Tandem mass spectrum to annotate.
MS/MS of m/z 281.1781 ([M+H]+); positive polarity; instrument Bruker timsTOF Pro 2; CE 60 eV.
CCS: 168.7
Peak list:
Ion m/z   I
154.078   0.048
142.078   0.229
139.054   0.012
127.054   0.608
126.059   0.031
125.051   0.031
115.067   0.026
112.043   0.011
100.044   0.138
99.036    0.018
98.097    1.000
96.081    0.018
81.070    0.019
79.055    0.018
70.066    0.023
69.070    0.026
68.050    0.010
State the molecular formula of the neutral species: C14H21FN4O. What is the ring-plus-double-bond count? 6. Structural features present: amide, aniline nitrogen, piperidine, pyrimidine, aryl fluoride. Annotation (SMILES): CCc1ncnc(NCC2CCN(C(C)=O)CC2)c1F.
